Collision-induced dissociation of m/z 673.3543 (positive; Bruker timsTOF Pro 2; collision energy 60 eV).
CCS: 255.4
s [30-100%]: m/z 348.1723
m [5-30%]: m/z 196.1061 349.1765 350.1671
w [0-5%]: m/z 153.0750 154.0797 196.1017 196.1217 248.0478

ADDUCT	[2M+Na]+
FORMULA	C16H27N3O2S
FRAGMENTS	196.1061 C7H15N3NaO2+
NAME	2-[(carbamoylmethyl)(propan-2-yl)amino]-N-[2,2-dimethyl-1-(thiophen-2-yl)propyl]acetamide
SMILES	CC(C)N(CC(N)=O)CC(=O)NC(c1cccs1)C(C)(C)C
